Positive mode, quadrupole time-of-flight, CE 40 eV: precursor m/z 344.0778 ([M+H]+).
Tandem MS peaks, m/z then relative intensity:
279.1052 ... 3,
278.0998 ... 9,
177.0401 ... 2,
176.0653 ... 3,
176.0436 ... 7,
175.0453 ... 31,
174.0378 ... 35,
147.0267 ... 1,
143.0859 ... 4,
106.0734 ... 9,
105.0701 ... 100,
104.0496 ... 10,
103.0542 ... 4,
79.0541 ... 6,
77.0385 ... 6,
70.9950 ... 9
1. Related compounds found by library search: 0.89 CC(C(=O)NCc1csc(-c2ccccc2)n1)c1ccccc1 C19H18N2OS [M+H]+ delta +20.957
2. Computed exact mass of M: 343.0701
3. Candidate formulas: C18H17NO2S2 (+1.3 ppm), C14H13F3N3O2P (+2.3 ppm), C9H18ClN5O5S (-3.5 ppm); 90 CHNOPSFCl formulas within 10 ppm
4. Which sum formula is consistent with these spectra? C18H17NO2S2
5. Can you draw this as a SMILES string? Cc1cccc(CS(=O)(=O)Cc2csc(-c3ccccc3)n2)c1
